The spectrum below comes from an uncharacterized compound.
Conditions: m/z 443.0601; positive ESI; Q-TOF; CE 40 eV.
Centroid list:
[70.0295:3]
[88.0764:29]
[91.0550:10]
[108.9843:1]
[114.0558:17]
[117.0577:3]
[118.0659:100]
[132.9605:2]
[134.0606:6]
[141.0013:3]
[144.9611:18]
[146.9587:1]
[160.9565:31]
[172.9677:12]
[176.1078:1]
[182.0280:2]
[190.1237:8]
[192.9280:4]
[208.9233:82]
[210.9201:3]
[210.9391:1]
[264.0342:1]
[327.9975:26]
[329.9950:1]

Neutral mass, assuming [M+H]+: 443.0601 - 1.0073 = 442.0528 Da.
373 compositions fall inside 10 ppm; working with C19H20Cl2N2O4S (+1.7 ppm; RDBE 10).
Fragment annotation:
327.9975 C14H12Cl2NO2S+, loss of C5H9NO2
208.9233 C6H3Cl2O2S+, loss of C13H18N2O2
144.9611 C6H3Cl2+, loss of C13H18N2O4S
118.0659 C8H8N+, loss of C11H13Cl2NO4S
114.0558 C5H8NO2+, loss of C14H13Cl2NO2S
91.0550 C7H7+, loss of C12H14Cl2N2O4S; benzyl/tropylium
88.0764 C4H10NO+, loss of C15H11Cl2NO3S
Fragment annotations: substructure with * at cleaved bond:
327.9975 *C(Cc1ccccc1)NS(=O)(=O)c1c(Cl)cccc1Cl
208.9233 *S(=O)(=O)c1c(Cl)cccc1Cl
144.9611 *c1c(Cl)cccc1Cl
118.0659 *NC(*)Cc1ccccc1
Result: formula C19H20Cl2N2O4S, SMILES O=C(C(Cc1ccccc1)NS(=O)(=O)c1c(Cl)cccc1Cl)N1CCOCC1
